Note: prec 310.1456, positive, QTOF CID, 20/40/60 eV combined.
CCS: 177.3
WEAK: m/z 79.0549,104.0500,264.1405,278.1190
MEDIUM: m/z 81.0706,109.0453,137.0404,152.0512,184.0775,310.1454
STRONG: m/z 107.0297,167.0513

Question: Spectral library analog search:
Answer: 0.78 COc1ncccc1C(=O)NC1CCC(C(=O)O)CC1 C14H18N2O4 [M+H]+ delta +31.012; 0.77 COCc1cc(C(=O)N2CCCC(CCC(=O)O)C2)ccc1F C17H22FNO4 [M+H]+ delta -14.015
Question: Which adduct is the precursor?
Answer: [M+H]+
Question: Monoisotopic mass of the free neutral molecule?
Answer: 309.1376
Question: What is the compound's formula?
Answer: C16H20FNO4
Question: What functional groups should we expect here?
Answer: carboxylic acid; amide; methoxy; benzene ring; aryl fluoride
Question: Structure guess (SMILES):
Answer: COCc1cc(C(=O)NC2CCC(C(=O)O)CC2)ccc1F
